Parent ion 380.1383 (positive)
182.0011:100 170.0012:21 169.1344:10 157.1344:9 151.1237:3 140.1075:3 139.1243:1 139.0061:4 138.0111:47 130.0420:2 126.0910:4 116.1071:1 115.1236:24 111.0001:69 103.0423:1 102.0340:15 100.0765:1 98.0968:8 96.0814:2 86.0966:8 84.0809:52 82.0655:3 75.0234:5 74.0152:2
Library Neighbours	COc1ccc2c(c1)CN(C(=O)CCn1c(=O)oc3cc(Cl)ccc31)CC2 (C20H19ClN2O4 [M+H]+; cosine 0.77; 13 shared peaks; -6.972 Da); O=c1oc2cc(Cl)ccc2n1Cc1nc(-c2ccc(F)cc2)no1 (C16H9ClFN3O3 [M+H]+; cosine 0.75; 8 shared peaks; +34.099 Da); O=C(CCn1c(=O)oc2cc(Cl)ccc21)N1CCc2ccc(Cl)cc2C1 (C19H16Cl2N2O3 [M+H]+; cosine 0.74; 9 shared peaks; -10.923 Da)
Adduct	[M+H]+
Formula	C18H22ClN3O4
Rdbe	9
Smiles	CC(=O)N1CCC(CN(C)C(=O)CCn2c(=O)oc3cc(Cl)ccc32)C1
Instrument	Bruker timsTOF Pro 2
Collision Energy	60 eV
Ccs	183.0
